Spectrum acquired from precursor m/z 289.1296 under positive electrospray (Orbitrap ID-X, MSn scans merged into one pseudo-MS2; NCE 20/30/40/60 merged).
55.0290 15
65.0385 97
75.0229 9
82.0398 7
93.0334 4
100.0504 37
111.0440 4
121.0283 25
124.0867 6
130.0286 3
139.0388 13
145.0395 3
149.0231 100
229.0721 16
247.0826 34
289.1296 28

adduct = [M+H]+
neutral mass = 288.1222
formula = C14H16N4O3
neutral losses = C3H6 (propene) to 247.0826
smiles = O=C(O)c1cccc(C(=O)NCc2ncnn2C(C)C)c1
